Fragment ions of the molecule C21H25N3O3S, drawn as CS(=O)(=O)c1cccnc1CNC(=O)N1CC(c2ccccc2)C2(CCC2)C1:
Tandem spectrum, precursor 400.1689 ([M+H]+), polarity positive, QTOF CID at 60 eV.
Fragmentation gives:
# strong (over 30%)
91.055; 129.071; 170.028
# medium (5 to 30%)
80.051; 108.045; 115.055; 117.071; 128.059; 213.034
# weak (up to 5%)
77.040; 95.050; 127.055; 141.071; 142.078; 143.086; 157.102
Collision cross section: 199.5
